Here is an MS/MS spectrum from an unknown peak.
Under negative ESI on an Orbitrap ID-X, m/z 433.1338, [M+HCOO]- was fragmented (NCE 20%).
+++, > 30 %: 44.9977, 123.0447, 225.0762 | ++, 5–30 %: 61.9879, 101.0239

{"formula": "C17H24O10", "smiles": "COC(=O)C1=COC(OC2OC(CO)C(O)C(O)C2O)C2C(CO)=CCC12", "name": "Geniposide"}
